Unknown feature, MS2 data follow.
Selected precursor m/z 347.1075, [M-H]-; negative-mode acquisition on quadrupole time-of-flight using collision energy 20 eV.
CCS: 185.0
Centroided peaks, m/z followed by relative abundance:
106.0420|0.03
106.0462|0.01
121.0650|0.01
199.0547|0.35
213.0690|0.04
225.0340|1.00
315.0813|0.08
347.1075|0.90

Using [M-H]-, the arithmetic 347.1075 + 1.0073 gives 348.1148 Da for M.
formula_candidates=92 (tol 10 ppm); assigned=C17H20N2O4S; error=+1.1 ppm; rdbe=9
Going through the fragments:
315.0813 C16H15N2O3S-, loss of methanol (CH4O)
225.0340 C9H9N2O3S-, loss of C8H10O
213.0690 C9H13N2O2S-, loss of C8H6O2
199.0547 C8H11N2O2S-, loss of C9H8O2
Fragment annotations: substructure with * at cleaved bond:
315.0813 *c1ccccc1CC(=O)Nc1cc(S(N)(=O)=O)cc(C)c1C
225.0340 *C(=O)Nc1cc(S(N)(=O)=O)cc(C)c1C
199.0547 *Nc1cc(S(N)(=O)=O)cc(C)c1C
Confirmed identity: N-(2,3-dimethyl-5-sulfamoylphenyl)-2-(2-methoxyphenyl)acetamide, C17H20N2O4S, COc1ccccc1CC(=O)Nc1cc(S(N)(=O)=O)cc(C)c1C
